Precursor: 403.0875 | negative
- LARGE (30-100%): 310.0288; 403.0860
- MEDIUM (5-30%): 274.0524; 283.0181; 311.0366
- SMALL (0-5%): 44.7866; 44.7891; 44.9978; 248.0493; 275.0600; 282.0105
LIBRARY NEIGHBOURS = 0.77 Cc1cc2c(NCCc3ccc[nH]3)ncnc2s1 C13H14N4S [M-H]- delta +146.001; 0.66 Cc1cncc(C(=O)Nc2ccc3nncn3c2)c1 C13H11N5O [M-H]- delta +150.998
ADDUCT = [M-H]-
FORMULA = C21H14ClFN6
GROUPS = aniline nitrogen; nitrile; benzene ring; pyridine; aryl fluoride; aryl chloride
NAME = Tpl2 Kinase Inhibitor
SMILES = c1cc(Nc2c(C#N)cnc3cnc(NCc4cccnc4)cc23)cc(Cl)c1F
INSTRUMENT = Orbitrap ID-X
COLLISION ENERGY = NCE 20/45/60 merged
